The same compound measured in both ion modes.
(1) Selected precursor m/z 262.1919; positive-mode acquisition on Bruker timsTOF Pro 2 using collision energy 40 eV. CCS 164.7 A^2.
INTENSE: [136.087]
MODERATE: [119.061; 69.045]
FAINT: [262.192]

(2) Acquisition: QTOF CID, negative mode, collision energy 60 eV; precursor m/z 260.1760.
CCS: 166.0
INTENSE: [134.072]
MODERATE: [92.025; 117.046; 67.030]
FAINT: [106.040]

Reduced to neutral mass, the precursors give 261.1846 from 262.1919 as [M+H]+, 261.1833 from 260.1760 as [M-H]-.
Formula	C15H23N3O
Fragments	from the [M+H]+ precursor, 136.087 C7H10N3+; 119.061 C7H7N2+
Name	{2-[(2-cyclopropylpyrimidin-4-yl)amino]cycloheptyl}methanol
Smiles	c1cc(NC2CCCCCC2CO)nc(C2CC2)n1
